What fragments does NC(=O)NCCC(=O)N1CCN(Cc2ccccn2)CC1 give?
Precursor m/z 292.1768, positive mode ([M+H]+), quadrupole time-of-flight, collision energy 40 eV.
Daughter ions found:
# less abundant (5-30%)
92.0496 [C6H6N+], 99.0922 [C5H11N2+], 112.0763 [C6H10NO+], 121.0763 [C7H9N2+], 141.0668 [C6H9N2O2+], 167.0823 [C8H11N2O2+], 176.1200 [C10H14N3+], 189.1032 [C11H13N2O+], 232.1452 [C13H18N3O+], 275.1509 [C14H19N4O2+]
# abundant (above 30% of base peak)
135.0922 [C8H11N2+], 178.1347 [C10H16N3+]
CCS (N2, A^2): 164.0
